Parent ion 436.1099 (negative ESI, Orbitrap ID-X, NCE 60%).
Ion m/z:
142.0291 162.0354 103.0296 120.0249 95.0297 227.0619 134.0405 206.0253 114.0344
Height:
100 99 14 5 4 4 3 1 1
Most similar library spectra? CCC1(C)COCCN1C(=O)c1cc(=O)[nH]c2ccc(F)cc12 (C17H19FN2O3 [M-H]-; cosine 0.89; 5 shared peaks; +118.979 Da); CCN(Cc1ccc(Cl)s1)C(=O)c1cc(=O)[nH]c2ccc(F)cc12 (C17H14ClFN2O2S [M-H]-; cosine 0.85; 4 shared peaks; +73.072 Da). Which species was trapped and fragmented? [M+HCOO]-. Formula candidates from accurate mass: C15H20F2N3O5P (+2.1 ppm), C12H13F4N9O2 (-2.9 ppm), C22H15F2N3O2 (-3.9 ppm), C16H23ClFN3O3S (-4.0 ppm); 66 CHNOPSFCl formulas within 5 ppm. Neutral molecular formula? C22H15F2N3O2. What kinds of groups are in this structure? amide; benzene ring; pyridine; aryl fluoride. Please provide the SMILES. O=C(NC(c1cccc(F)c1)c1ccccn1)c1cc(=O)[nH]c2ccc(F)cc12.
